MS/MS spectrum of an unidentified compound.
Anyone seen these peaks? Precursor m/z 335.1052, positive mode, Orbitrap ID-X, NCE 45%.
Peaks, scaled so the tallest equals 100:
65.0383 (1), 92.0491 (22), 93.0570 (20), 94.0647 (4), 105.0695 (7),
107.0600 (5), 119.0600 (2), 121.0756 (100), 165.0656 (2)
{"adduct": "[M+H]+", "formula": "C16H18N2O4S", "smiles": "c1(CC)ccccc1S(=O)(=O)N(CC(=O)O)Cc1cccnc1"}
